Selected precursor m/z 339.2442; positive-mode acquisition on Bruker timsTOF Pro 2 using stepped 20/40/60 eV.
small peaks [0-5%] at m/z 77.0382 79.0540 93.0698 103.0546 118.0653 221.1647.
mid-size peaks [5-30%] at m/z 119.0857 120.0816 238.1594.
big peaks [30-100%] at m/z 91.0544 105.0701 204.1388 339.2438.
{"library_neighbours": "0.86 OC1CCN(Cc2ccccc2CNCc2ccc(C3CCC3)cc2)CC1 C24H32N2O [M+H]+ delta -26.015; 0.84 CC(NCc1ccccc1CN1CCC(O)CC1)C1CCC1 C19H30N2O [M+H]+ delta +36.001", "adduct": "[M+H]+", "neutral_mass": "338.2358", "formula": "C22H30N2O", "fragments": "204.1388 C13H18NO+; 105.0701 C8H9+; 91.0544 C7H7+", "smiles": "CCC(NCc1ccccc1CN1CCC(O)CC1)c1ccccc1"}
